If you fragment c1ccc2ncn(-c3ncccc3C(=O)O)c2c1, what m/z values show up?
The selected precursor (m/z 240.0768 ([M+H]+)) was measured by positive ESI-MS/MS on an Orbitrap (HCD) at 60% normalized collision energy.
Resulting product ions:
| m/z | rel. int. | ion |
|---|---|---|
| 96.044 | 100 | C5H6NO+ |
| 194.071 | 69 | C12H8N3+ |
| 78.034 | 53 | C5H4N+ |
| 167.060 | 40 |  |
| 222.066 | 36 | C13H8N3O+ |
| 92.049 | 32 |  |
| 196.087 | 31 | C12H10N3+ |
| 65.038 | 27 |  |
